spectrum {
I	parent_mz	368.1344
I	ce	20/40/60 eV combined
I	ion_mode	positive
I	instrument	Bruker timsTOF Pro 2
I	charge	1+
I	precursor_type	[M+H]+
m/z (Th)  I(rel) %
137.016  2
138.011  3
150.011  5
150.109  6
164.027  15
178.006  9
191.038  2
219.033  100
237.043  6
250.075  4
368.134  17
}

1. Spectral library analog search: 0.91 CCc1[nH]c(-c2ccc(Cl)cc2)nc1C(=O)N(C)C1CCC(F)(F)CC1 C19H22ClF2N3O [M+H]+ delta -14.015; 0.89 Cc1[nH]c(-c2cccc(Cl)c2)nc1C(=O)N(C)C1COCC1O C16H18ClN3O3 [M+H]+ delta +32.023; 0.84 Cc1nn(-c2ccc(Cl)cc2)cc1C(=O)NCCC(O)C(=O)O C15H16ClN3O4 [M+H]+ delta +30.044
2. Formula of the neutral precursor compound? C18H20ClF2N3O
3. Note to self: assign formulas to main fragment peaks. 250.075 C12H13ClN3O+; 219.033 C11H8ClN2O+; 150.109 C7H14F2N+
4. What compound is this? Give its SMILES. Cc1[nH]c(-c2cccc(Cl)c2)nc1C(=O)N(C)C1CCC(F)(F)CC1
